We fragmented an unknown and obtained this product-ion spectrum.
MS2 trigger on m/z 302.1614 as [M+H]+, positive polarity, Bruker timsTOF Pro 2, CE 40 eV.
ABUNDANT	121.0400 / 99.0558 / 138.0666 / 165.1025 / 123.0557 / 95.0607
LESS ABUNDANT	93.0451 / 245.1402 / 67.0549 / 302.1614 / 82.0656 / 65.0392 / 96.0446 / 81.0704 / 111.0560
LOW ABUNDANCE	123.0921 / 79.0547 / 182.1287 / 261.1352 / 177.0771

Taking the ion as [M+H]+, the neutral mass is 302.1614 - 1.0073 = 301.1541 Da.
Mass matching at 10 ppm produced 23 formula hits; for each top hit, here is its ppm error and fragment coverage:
C15H19N5O2 +0.8 ppm, 100%
C12H20FN5O3 -3.0 ppm, 99%
C13H24N3O3P -4.7 ppm, 100%
C13H18F3N5 +8.9 ppm, 85%
Parsimony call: C15H19N5O2 (+0.8 ppm, RDBE 9) beats C13H24N3O3P, which covers the fragments equally but needs more heteroatom kinds.
Product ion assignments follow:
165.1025 C9H13N2O+, loss of C6H7N3O
138.0666 C6H8N3O+, loss of C9H12N2O
123.0557 C6H7N2O+, loss of C9H13N3O
121.0400 C6H5N2O+, loss of C9H15N3O
99.0558 C4H7N2O+, loss of C11H13N3O
95.0607 C5H7N2+, loss of C10H13N3O2
93.0451 C5H5N2+, loss of C10H15N3O2
82.0656 C5H8N+, loss of C10H12N4O2
67.0549 C5H7+, loss of C10H13N5O2
The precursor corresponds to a C15H19N5O2 species with structure Cc1nnc(CC2CCC(NC(=O)c3ccnnc3C)C2)o1.
